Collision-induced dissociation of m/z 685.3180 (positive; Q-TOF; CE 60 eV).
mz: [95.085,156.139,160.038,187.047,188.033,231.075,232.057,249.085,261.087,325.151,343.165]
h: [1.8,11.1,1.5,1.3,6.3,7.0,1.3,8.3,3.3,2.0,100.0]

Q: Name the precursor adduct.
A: [2M+H]+
Q: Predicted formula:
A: C17H21F3N2O2
Q: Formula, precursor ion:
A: C34H43F6N4O4+
Q: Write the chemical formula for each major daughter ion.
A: 249.085 C10H12F3N2O2+; 156.139 C9H18NO+
Q: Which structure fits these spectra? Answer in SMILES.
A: O=C(Cc1cnccc1C(F)(F)F)N1CCOC2(CCCCC2)C1
